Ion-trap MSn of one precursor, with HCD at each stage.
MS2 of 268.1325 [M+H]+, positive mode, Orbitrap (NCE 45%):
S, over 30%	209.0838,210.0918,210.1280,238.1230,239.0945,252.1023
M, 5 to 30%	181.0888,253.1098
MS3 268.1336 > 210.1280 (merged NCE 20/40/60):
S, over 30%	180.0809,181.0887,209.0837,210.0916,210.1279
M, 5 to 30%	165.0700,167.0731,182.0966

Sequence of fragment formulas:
C17H18NO2+ -(C2H2O2)-> C15H16N+
Q: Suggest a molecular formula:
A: C17H17NO2
Q: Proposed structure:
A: CCc1cccc2c1N(C)Cc1cc3c(cc1-2)OCO3
Q: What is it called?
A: HLY78
